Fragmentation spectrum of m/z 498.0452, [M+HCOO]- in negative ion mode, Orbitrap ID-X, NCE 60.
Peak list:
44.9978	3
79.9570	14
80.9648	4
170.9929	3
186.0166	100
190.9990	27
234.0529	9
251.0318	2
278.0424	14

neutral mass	453.0469
precursor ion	C19H14F6NO6S-
fragments	234.0529 C13H7F3N-, 80.9648 HO3S-, 79.9570 O3S-
diagnostic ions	79.9570 = SO3 radical anion
formula	C18H13F6NO4S
class	Diphenylethers
groups	nitrile, benzene ring, trifluoromethyl
smiles	N#Cc1c(Oc2cccc(OS(=O)(=O)CCCC(F)(F)F)c2)cccc1C(F)(F)F
name	BAY 59-3074
